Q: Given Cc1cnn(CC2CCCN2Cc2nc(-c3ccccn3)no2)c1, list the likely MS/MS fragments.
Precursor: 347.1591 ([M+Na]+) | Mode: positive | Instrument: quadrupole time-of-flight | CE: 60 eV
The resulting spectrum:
69.0310 (5), 77.0399 (6, C6H5+), 84.0810 (7, C5H10N+), 96.0816 (100, C6H10N+), 108.0454 (7), 108.0536 (4, C3H7N3Na+), 110.0594 (5), 151.0873 (5, C8H11N2O+), 159.0703 (6), 173.0956 (5)
CCS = 178.6
